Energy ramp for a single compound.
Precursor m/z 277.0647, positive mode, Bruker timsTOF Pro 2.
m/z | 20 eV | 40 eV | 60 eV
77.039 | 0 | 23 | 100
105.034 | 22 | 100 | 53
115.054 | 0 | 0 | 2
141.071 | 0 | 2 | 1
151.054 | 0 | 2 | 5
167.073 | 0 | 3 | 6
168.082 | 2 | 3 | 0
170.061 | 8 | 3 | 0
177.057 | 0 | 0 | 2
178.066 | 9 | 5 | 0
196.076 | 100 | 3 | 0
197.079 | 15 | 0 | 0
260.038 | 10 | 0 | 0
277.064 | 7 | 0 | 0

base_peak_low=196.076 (C13H10NO+); base_peak_high=77.039 (C6H5+)
adduct	[M+H]+
fragments	196.076 C13H10NO+, 105.034 C7H5O+, 77.039 C6H5+
formula	C13H12N2O3S
smiles	NS(=O)(=O)c1cccc(NC(=O)c2ccccc2)c1
name	N-(3-sulfamoylphenyl)benzamide
